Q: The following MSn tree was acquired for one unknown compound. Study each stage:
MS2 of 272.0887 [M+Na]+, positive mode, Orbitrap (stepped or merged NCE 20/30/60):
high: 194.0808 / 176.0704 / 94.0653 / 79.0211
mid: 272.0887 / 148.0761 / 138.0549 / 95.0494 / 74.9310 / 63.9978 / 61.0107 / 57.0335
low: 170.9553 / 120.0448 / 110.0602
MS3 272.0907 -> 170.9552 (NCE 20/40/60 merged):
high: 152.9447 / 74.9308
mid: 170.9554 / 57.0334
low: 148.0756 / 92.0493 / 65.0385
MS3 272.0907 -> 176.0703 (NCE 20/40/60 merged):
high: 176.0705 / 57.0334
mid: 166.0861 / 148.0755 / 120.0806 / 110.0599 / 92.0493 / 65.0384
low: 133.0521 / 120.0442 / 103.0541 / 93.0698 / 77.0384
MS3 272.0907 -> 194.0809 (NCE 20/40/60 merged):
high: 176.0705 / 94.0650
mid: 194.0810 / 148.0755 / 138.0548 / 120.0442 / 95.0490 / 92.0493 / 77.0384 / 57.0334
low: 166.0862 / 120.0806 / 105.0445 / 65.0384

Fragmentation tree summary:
C13H15NNaO4+ -(C3H5NaO2)-> C10H10NO2+
C13H15NNaO4+ -(C3H3NaO)-> C10H12NO3+
Elemental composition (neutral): C13H15NO4
Suggested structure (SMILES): COc1ccc(C)cc1N1CC(C(=O)O)CC1=O
Any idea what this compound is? 1-(2-methoxy-5-methylphenyl)-5-oxopyrrolidine-3-carboxylic acid
